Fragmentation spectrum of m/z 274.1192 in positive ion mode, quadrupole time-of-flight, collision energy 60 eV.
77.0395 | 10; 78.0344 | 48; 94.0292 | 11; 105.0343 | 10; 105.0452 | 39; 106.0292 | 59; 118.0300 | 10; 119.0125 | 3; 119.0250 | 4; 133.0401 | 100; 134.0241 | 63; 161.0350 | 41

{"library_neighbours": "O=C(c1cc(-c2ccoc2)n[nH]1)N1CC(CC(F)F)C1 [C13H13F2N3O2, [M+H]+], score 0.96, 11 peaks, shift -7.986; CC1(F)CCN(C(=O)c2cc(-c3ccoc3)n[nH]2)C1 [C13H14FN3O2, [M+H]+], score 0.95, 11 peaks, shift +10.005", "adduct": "[M+H]+", "neutral_mass": "273.1113", "formula": "C14H15N3O3", "precursor_ion": "C14H16N3O3+", "fragments": "161.0350 C8H5N2O2+, 133.0401 C7H5N2O+, 106.0292 C6H4NO+, 105.0452 C6H5N2+, 78.0344 C5H4N+", "smiles": "O=C(c1cc(-c2ccoc2)n[nH]1)N1CC2C(CO)C2C1"}
